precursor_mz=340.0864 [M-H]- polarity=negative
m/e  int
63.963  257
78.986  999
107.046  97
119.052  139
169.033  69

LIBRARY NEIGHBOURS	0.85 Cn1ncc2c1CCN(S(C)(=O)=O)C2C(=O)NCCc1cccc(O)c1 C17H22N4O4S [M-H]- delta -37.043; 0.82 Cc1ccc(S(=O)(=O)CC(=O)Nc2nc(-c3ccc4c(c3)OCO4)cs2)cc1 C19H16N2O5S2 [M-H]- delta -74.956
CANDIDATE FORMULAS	C13H19ClF3N3S (-1.0 ppm), C15H19NO6S (+1.1 ppm), C10H20ClF4N3OS (-4.4 ppm), C12H16F4N3O2P (+6.0 ppm), C11H12F5N5O2 (+7.5 ppm); 77 CHNOPSFCl formulas within 10 ppm
FORMULA	C15H19NO6S
SMILES	Cc1ccc(C(=O)N2CCOC(CC(=O)O)C2)cc1S(C)(=O)=O
INSTRUMENT	Bruker timsTOF Pro 2
COLLISION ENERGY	60 eV
CCS	176.3
